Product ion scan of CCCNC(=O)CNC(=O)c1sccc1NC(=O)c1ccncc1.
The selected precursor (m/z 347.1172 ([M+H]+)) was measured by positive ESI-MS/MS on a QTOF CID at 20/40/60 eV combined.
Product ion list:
intense: m/z 231.0231 [C11H7N2O2S+]
moderate: m/z 106.0296 [C6H4NO+], 117.1030 [C5H13N2O+], 203.0281 [C10H7N2OS+]
faint: m/z 78.0351 [C5H4N+], 151.9809 [C6H2NO2S+], 288.0444 [C13H10N3O3S+], 329.1074 [C16H17N4O2S+]
Ion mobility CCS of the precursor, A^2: 196.0
